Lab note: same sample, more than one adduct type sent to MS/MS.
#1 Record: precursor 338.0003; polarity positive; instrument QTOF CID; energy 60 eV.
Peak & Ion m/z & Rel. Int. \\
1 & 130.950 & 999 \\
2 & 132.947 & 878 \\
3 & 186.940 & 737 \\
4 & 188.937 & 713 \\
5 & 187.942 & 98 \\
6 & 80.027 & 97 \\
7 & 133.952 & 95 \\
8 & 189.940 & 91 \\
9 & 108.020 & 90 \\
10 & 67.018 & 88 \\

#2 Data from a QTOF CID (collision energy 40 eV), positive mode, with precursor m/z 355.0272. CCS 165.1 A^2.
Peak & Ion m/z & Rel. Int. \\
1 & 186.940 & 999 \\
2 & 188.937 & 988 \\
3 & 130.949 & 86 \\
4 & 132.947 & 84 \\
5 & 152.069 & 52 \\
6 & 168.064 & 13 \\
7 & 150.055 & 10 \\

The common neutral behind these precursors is 354.0196 from 338.0003 as [M+H-NH3]+, 354.0199 from 355.0272 as [M+H]+.
Proposed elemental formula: C12H14BrF3N2O2
For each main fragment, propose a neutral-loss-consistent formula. from the [M+H]+ precursor, 186.940 C6H4BrO2+; 152.069 C6H9F3N+; 130.949 C4H4Br+
Please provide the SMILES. Cc1cc(Br)oc1C(=O)N1CC(N)CCC1C(F)(F)F
